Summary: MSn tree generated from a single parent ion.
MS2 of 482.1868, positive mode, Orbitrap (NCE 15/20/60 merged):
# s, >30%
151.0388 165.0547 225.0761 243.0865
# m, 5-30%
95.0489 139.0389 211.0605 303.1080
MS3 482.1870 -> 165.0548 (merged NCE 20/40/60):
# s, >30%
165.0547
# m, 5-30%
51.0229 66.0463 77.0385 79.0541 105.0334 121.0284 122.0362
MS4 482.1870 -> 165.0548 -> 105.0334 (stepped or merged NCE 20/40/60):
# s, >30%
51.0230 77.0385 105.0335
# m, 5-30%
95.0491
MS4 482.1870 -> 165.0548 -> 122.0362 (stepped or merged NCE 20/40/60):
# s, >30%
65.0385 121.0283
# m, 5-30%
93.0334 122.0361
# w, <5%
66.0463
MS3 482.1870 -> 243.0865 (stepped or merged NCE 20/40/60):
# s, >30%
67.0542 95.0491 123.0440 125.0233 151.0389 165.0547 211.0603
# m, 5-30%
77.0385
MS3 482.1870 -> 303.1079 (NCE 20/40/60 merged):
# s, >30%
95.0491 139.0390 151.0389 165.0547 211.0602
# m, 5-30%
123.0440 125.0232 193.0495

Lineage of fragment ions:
C19H32NO13+ -(C10H23NO10)-> C9H9O3+ -(C2H4O2)-> C7H5O+
C19H32NO13+ -(C10H23NO10)-> C9H9O3+ -(C2H3O)-> C7H6O2+
C19H32NO13+ -(C8H17NO7)-> C11H15O6+
C19H32NO13+ -(C6H13NO5)-> C13H19O8+
- Precursor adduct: [M+NH4]+
- Best-fit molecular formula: C19H28O13
- Pathway, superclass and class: Terpenoids / Monoterpenoids
- Structure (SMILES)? O(C1OC(CO)C(O)C(O)C1O)C1OC=C(C(=O)OC)C(CC(=O)O)C1C(C)OC(C)=O
- Identified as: Diderroside
